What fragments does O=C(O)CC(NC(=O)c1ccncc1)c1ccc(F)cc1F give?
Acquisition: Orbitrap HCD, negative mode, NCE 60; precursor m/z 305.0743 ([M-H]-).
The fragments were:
strong (>30%): 41.9981
medium (5-30%): 121.0402 137.0404
